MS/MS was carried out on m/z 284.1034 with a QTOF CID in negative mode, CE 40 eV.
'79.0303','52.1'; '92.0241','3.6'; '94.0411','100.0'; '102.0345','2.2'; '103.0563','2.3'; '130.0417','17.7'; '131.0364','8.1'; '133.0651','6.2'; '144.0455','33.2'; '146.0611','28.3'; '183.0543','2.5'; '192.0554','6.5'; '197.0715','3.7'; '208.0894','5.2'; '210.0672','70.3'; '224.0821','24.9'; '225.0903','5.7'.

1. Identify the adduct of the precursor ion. [M-H]-
2. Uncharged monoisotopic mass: 285.1113
3. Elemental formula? C15H15N3O3
4. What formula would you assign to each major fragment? 210.0672 C12H8N3O-, 94.0411 C4H4N3-, 79.0303 C4H3N2-
5. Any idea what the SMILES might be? COc1cccc2c1CCN(c1ncncc1C(=O)O)C2
